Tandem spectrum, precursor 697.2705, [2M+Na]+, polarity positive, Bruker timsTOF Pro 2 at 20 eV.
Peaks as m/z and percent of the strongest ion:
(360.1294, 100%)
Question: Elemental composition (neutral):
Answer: C17H18F3N3O
